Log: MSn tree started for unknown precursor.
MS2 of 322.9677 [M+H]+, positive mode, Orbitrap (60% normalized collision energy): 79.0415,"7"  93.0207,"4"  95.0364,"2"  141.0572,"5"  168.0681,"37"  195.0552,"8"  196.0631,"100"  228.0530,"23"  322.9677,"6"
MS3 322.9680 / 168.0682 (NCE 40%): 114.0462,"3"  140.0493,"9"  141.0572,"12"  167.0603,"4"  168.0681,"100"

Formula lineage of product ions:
C12H8IN2O+, minus CIO gives C11H8N2+
MolecularFormula:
C12H7IN2O
Give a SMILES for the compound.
Ic1ccc(-c2nc3ncccc3o2)cc1
